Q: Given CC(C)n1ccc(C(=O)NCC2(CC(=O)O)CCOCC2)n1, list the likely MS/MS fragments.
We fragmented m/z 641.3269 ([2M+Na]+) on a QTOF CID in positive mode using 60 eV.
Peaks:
low abundance (≤ 5 %):
95.0239 [C4H3N2O+]
less abundant (5–30 %):
82.0650 [C5H8N+], 137.0710 [C7H9N2O+]
abundant (> 30 %):
332.1589 [C15H23N3NaO4+]
Ion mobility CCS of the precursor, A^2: 259.3
